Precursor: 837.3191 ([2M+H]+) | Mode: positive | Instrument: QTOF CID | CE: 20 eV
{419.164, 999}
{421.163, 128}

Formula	C21H26N2O5S
